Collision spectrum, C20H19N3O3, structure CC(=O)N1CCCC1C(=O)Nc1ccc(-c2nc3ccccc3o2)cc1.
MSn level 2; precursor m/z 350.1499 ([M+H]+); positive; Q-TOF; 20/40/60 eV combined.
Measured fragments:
strong (>30%): 70.0662 112.0763 140.0713
medium (5-30%): 211.0875 350.1511
weak (<5%): 118.0531
